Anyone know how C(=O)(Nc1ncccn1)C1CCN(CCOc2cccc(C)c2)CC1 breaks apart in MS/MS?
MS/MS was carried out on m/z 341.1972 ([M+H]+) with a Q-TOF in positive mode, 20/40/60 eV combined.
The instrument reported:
strong (>30%): 246.1493 341.1976
medium (5-30%): 82.0654 91.0549 96.0563 96.0816 110.0970 111.1046 135.0815 138.0922 218.1541
weak (<5%): 109.0892
Ion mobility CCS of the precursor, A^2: 187.2
